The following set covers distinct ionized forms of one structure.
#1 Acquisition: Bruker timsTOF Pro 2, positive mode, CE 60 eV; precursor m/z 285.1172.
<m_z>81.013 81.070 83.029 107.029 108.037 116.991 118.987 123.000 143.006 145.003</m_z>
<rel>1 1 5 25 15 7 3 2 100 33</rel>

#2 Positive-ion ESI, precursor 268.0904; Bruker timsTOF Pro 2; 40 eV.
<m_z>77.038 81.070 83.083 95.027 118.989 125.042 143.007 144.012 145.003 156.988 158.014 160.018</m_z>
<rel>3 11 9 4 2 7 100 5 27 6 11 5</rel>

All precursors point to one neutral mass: 284.1099 from 285.1172 as [M+H]+; 284.1097 from 268.0904 as [M+H-NH3]+.
Predicted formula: C14H18ClFN2O. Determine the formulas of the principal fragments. from the [M+H]+ precursor, 143.006 C7H5ClF+, 108.037 C7H5F+, 107.029 C7H4F+. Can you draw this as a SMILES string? NC(=O)C1CCCCC1NCc1ccc(Cl)cc1F.
